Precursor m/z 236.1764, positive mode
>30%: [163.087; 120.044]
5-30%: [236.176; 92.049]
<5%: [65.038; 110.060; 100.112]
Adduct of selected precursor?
[M+H]+
Which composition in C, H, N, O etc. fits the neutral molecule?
C13H21N3O
What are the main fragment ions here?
163.087 C9H11N2O+, 120.044 C7H6NO+, 92.049 C6H6N+
Ontology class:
Benzenoids > Benzene and substituted derivatives > Benzoic acids and derivatives
Q: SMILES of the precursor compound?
CCN(CC)CCNC(=O)c1ccc(N)cc1
Structure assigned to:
Procainamide
Which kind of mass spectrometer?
Orbitrap ID-X
Which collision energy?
NCE 20/30/60 merged
